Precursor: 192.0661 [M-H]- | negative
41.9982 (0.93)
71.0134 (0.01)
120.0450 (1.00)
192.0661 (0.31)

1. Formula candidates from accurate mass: C8H13F2NS (-1.6 ppm), C5H12ClN5O (+1.8 ppm), C10H11NO3 (-2.7 ppm)
2. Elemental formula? C10H11NO3
3. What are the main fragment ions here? 120.0450 C7H6NO-, 41.9982 CNO-
4. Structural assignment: C(=O)(O)CCNC(=O)c1ccccc1
5. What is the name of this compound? Betamipron
6. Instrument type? Orbitrap ID-X, MSn scans merged into one pseudo-MS2
7. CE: NCE 20/30/40/60 merged
